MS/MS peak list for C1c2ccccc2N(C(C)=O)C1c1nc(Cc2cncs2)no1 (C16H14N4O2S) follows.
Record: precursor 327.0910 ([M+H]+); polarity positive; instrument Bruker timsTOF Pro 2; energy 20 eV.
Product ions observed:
strong (>30%): 118.066 [C8H8N+] 327.092 [C16H15N4O2S+]
medium (5-30%): 160.076 [C10H10NO+] 168.023 [C6H6N3OS+] 285.081 [C14H13N4OS+]
weak (<5%): 125.018
